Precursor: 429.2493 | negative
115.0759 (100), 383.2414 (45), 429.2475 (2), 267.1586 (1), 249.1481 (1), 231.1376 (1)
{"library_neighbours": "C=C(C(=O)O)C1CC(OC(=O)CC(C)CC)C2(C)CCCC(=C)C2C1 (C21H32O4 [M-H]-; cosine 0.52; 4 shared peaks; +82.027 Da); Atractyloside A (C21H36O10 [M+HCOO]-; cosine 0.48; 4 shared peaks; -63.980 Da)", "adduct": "[M+HCOO]-", "formula": "C21H36O6", "fragments": "115.0759 C6H11O2-", "class": "Fatty acid esters", "smiles": "CCCCCC(=O)OC1C=C(CO)C(O)(CO)C2(C)C(O)CCC(C)(C)C12", "name": "Nanangenine G", "instrument": "Orbitrap ID-X", "collision_energy": "NCE 15"}
